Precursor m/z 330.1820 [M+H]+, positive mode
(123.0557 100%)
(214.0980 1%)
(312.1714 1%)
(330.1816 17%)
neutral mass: 329.1739
candidate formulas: C18H23N3O3 (+2.4 ppm), C14H27F3NO2P (+4.8 ppm), C11H28N3O6P (+9.6 ppm); 36 CHNOPSFCl formulas within 10 ppm
formula: C18H23N3O3
fragments: 123.0557 C6H7N2O+
smiles: Cc1cc(C(=O)Nc2ccc(OCC3CCOCC3)cc2)nn1C
instrument: Bruker timsTOF Pro 2
collision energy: stepped 20/40/60 eV
ccs: 190.8
